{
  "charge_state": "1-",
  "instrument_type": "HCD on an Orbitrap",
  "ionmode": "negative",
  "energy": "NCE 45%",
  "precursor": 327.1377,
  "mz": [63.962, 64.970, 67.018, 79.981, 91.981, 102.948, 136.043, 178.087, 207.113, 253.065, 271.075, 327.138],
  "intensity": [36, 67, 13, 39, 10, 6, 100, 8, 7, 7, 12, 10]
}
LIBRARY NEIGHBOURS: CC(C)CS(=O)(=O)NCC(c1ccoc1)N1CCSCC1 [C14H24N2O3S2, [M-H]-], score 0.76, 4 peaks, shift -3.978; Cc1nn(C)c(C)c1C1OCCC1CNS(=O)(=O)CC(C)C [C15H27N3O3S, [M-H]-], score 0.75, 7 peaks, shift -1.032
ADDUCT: [M-H]-
NEUTRAL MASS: 328.1457
FORMULA: C15H24N2O4S
FRAGMENTS: 136.043 C4H10NO2S-, 79.981 H2NO2S-, 64.970 HO2S-
SMILES: N(CC1CCN(C(=O)c2ccoc2)CC1)S(=O)(=O)CCCC
